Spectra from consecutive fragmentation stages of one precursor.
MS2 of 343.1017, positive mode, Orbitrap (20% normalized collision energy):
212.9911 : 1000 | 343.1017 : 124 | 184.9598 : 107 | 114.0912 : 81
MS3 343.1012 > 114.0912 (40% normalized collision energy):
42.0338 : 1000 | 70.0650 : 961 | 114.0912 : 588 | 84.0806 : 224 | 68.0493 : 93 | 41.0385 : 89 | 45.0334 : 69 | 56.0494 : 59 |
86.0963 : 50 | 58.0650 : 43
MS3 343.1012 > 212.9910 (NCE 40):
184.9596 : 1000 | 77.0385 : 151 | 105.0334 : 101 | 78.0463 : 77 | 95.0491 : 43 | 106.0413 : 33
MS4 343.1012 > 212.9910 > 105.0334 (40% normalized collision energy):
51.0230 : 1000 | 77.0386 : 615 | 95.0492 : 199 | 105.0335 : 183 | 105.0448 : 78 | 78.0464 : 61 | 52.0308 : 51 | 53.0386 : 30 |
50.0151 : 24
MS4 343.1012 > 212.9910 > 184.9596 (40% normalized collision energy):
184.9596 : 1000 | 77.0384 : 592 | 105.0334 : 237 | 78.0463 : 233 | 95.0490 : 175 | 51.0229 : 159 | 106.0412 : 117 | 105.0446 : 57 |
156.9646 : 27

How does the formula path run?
C15H24BrN2O2+ -(C9H12BrNO)-> C6H12NO+
C15H24BrN2O2+ -(C6H14N2O)-> C9H10BrO+ -(C2H4)-> C7H6BrO+
State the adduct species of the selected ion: [M+H]+. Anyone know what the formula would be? C15H23BrN2O2. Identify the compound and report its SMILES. CCOc1ccc(CNCCN2CCOCC2)cc1Br.
